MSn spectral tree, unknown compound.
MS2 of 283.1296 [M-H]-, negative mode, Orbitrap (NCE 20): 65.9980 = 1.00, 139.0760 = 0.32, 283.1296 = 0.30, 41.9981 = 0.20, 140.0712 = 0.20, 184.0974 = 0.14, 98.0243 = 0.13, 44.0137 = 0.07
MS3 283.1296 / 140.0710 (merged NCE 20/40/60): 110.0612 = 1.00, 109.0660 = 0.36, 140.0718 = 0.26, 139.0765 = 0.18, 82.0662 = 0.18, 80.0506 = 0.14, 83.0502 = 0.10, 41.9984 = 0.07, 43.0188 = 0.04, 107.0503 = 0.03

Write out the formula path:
C13H19N2O5-, minus C6H9NO3 gives C7H10NO2-
formula: C13H20N2O5
smiles: COc1cc(C(=O)NC(CCO)C2CCOCC2)on1
